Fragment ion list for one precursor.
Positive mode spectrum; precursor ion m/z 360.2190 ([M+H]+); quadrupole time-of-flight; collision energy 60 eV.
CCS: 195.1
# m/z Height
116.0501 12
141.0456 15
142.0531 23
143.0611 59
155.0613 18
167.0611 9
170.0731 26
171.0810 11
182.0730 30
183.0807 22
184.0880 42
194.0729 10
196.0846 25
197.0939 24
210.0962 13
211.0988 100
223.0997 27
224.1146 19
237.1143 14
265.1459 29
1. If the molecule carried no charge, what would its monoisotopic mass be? 359.2110
2. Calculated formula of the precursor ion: C22H26N5+
3. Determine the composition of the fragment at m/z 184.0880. C11H10N3+
4. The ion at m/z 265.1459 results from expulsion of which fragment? C6H9N
5. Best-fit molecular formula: C22H25N5
6. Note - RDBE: 13
7. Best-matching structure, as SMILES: Cc1cc2nc(N3CCC(n4c(C)ccc4C)CC3)c3ccccc3n2n1
8. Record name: 4-(2,5-dimethyl-1H-pyrrol-1-yl)-1-{2-methylpyrazolo[1,5-a]quinazolin-5-yl}piperidine
